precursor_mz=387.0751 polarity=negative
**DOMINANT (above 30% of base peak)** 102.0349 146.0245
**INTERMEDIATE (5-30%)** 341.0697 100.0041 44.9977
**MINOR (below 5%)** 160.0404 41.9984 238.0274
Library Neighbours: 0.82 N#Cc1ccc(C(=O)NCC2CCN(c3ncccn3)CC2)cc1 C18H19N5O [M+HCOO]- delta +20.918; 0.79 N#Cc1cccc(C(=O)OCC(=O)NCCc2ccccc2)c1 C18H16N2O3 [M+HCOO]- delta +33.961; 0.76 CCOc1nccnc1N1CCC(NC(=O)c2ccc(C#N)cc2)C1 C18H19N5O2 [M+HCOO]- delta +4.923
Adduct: [M+HCOO]-
Formula: C18H15ClN2O3
Fragments: 341.0697 C18H14ClN2O3-, 146.0245 C8H4NO2-, 102.0349 C7H4N-
Name: {[2-(4-chlorophenyl)ethyl]carbamoyl}methyl 4-cyanobenzoate
Smiles: N#Cc1ccc(C(=O)OCC(=O)NCCc2ccc(Cl)cc2)cc1
Instrument: Orbitrap ID-X, MSn scans merged into one pseudo-MS2
Collision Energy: NCE 15/20/40/60 merged
